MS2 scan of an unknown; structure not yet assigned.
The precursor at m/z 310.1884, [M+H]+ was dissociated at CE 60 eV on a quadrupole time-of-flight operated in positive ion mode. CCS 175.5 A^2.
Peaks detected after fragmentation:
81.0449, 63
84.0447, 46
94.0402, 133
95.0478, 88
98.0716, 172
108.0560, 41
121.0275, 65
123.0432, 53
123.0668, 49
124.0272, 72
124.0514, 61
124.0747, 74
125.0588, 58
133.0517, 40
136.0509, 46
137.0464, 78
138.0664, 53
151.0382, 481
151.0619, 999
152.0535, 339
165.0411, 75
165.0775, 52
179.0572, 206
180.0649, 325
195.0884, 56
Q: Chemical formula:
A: C14H23N5O3
Q: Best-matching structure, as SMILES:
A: COc1ncnc(N(C)C)c1NC(=O)N1CC(C)OC(C)C1
